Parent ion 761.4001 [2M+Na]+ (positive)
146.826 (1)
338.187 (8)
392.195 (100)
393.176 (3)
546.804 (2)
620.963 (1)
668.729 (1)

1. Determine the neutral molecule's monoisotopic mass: 369.2052
2. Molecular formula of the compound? C21H27N3O3
3. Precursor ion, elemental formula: C42H54N6NaO6+
4. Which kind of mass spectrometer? Bruker timsTOF Pro 2
5. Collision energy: 60 eV
6. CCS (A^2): 266.4
